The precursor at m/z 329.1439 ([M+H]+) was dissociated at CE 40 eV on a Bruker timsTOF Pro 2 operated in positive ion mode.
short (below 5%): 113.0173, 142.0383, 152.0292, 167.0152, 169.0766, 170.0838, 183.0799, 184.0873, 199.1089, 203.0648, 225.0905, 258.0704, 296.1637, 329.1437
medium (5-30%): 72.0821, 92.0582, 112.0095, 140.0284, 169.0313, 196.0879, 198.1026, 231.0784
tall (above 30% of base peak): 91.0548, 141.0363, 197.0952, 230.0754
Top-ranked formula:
C17H20N4OS
Structure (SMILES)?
O=C(CNc1cncc(SCc2ccccc2)n1)N1CCCC1
Exam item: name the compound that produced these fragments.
2-{[6-(benzylsulfanyl)pyrazin-2-yl]amino}-1-(pyrrolidin-1-yl)ethan-1-one
